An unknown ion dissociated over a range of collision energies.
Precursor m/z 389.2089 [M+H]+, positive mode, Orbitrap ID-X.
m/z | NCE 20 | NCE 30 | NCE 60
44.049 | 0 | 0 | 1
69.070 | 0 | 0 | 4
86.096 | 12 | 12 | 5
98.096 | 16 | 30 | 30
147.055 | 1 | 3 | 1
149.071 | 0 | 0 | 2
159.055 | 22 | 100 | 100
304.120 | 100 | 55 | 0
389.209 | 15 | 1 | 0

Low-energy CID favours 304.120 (C17H14N5O+), whereas high-energy CID favours 159.055 (C9H7N2O+).
1. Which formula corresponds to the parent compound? C22H24N6O
2. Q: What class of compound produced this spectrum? Organoheterocyclic compounds / Benzimidazoles
3. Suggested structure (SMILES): CC1CCCN1Cc1nc2ccc(NC(=O)c3ccc4c(cnn4C)c3)cc2[nH]1
